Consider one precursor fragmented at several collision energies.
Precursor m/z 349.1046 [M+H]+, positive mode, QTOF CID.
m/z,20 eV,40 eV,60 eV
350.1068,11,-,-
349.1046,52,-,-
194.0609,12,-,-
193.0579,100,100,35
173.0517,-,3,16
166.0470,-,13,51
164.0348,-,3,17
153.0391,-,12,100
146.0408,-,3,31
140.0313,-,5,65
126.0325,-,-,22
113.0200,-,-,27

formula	C15H14F2N6S
smiles	C=CCn1c(N)nnc1SCc1ccn(-c2ccc(F)cc2F)n1
name	5-({[1-(2,4-difluorophenyl)-1H-pyrazol-3-yl]methyl}sulfanyl)-4-(prop-2-en-1-yl)-4H-1,2,4-triazol-3-amine
